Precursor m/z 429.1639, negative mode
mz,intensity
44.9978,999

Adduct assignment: [M+HCOO]-
Q: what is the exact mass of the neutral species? 384.1661
Formulas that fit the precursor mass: C15H22F2N8S (+0.2 ppm), C23H26FO2P (+0.7 ppm), C19H23F3N2O3 (-1.0 ppm), C15H29ClN2O7 (-1.6 ppm); 49 CHNOPSFCl formulas within 5 ppm
Empirical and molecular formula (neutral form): C19H23F3N2O3
Instrument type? Orbitrap ID-X, MSn scans merged into one pseudo-MS2
CE: stepped or merged NCE 15/20/40/60
